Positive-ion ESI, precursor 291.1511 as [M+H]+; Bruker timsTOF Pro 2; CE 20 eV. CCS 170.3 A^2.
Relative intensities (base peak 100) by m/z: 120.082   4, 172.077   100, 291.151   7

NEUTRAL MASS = 290.1431
PRECURSOR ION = C16H20FN2O2+
FRAGMENTS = 120.082 C5H11FNO+
FORMULA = C16H19FN2O2
RDBE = 8
GROUPS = alcohol, tertiary amine, benzene ring, pyrrolidine
SMILES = c1(C)oc(-c2ccccc2)nc1CN1CC(F)CC1CO
